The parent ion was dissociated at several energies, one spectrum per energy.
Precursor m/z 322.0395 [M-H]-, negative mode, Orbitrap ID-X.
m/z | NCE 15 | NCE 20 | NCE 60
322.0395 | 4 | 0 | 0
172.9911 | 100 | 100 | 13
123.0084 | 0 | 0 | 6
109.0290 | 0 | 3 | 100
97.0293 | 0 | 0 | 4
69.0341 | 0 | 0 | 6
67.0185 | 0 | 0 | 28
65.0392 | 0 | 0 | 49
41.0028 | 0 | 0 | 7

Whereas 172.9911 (C6H5O4S-) is the most intense fragment under gentle conditions, 109.0290 (C6H5O2-) prevails under harsh ones.
1. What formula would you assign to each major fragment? 172.9911 C6H5O4S-, 109.0290 C6H5O2-, 65.0392 C5H5-
2. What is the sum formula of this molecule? C14H13NO6S
3. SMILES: O=S(=O)(c1ccc(O)cc1O)N1Cc2cc(O)cc(O)c2C1
4. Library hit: PS10
